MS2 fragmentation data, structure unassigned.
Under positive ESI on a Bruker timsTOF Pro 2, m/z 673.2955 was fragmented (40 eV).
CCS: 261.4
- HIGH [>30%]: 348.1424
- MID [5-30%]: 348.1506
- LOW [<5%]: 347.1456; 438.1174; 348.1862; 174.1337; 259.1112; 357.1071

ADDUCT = [2M+Na]+
FORMULA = C17H19N5O2
RDBE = 11
SMILES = O=C(NCc1cc[nH]n1)c1ccc2c(c1)[nH]c(=O)n2C1CCCC1
